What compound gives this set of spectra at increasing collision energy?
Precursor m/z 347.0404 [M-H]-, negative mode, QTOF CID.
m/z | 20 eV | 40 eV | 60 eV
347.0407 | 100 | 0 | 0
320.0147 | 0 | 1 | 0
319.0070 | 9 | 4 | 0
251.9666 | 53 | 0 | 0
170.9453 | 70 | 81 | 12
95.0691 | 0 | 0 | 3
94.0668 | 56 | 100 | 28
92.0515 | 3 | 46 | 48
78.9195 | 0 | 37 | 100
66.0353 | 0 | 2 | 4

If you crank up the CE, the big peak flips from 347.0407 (C16H16BrN2O2-) to 78.9195 (Br-).
Q: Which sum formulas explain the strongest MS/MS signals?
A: 251.9666 C10H7BrNO2-; 170.9453 C6H4BrO-; 94.0668 C6H8N-; 92.0515 C6H6N-; 78.9195 Br-
Q: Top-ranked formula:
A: C16H17BrN2O2
Q: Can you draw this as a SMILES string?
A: N#CC1(C(=O)NC2CCOc3c(Br)cccc32)CCCC1
